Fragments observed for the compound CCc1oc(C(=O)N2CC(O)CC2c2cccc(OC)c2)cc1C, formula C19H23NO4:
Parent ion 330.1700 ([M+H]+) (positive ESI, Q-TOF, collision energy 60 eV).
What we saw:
(77.039,5) C6H5+ / (79.055,15) C6H7+ / (81.070,18) C6H9+ / (94.042,4) C6H6O+ / (122.037,5) C7H6O2+ / (127.055,5) C10H7+ / (137.060,100) C8H9O2+ / (144.058,10) C10H8O+
Ion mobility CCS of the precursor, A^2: 181.2
